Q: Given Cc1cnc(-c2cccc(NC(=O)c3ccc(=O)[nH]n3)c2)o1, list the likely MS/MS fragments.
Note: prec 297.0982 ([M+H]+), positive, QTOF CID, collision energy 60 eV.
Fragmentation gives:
mz,intensity,formula
90.0349,899,C6H4N+
92.0505,271,C6H6N+
95.0250,249,C4H3N2O+
103.0553,132,
118.0295,804,C7H4NO+
120.0448,185,C7H6NO+
131.0613,128,C8H7N2+
132.0451,263,
132.0688,203,C8H8N2+
146.0243,999,
146.0362,138,
201.0665,411,C11H9N2O2+
Ion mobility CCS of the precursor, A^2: 174.8
